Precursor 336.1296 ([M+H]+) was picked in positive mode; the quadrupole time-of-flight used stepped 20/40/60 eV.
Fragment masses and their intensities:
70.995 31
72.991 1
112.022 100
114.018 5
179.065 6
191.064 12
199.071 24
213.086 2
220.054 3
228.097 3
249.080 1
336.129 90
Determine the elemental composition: C15H18FN5OS. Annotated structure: Cc1nc(CN2CC(F)CC2CNC(=O)c2ccnnc2)cs1.
